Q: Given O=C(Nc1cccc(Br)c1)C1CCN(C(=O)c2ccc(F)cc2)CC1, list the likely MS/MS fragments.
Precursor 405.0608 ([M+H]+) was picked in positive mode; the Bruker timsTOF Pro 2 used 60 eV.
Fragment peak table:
**big peaks (above 30% of base peak)** 95.030 [C6H4F+] 123.025 [C7H4FO+]
**mid-size peaks (5-30%)** 75.023 [C6H3+]
**small peaks (below 5%)** 74.015 [C6H2+]
Collision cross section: 189.2
